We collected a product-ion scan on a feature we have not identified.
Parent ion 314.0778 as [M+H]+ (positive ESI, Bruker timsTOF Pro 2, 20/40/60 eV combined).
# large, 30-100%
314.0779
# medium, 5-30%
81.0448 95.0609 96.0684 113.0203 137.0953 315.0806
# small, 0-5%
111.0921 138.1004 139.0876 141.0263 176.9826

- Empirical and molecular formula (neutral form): C13H13F2N3O2S
- Candidate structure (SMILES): N(c1cc(CC)nc(C)n1)S(=O)(=O)c1ccc(F)c(F)c1
- Identify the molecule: N-(6-ethyl-2-methylpyrimidin-4-yl)-3,4-difluorobenzene-1-sulfonamide
